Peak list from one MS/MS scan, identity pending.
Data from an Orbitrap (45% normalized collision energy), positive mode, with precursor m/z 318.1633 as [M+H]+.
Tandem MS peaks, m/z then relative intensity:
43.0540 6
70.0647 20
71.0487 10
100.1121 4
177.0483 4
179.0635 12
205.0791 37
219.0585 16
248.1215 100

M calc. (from [M+H]+): 318.1633 - 1.0073 = 317.1560 Da
Got 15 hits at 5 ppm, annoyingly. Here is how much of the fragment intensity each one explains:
C17H23N3OS -0.5 ppm, 100%
C16H25ClFNO2 +0.8 ppm, 100%
C15H25FNO3P +1.3 ppm, 98%
Coverage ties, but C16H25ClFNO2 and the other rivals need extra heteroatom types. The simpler C17H23N3OS is right (-0.5 ppm; RDBE 8).
Product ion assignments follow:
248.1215 C13H18N3S+, loss of C4H6O
100.1121 C6H14N+, loss of C11H10N2OS
71.0487 C4H7O+, loss of C13H17N3S
70.0647 C4H8N+, loss of C13H16N2OS
43.0540 C3H7+, loss of C14H17N3OS
The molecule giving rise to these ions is CCc1cnc(OC2CCN(Cc3sccc3C)CC2)nc1 (C17H23N3OS).
